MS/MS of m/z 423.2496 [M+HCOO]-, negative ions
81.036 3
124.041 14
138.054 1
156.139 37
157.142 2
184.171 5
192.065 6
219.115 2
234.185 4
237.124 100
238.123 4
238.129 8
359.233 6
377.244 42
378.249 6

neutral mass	378.2519
formula	C21H34N2O4
smiles	CCC(CC(=O)N1CCC(O)(CNC(=O)c2occc2C)CC1)C(C)(C)C
instrument	Bruker timsTOF Pro 2
collision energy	40 eV
ccs	214.4
